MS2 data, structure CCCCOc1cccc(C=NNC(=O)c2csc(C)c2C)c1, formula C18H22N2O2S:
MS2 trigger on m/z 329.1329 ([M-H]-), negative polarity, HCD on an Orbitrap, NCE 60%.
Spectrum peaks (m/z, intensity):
# abundant [> 30 %]
41.998 [CNO-], 118.030 [C7H4NO-], 136.023 [C7H6NS-]
# less abundant [5–30 %]
70.996, 81.976, 111.027 [C6H7S-], 120.999 [C6H3NS-], 133.041 [C7H5N2O-], 152.018 [C7H6NOS-], 179.028 [C8H7N2OS-], 211.077, 243.049, 271.055 [C14H11N2O2S-]
# low abundance [≤ 5 %]
132.022, 132.033 [C7H4N2O-], 189.093
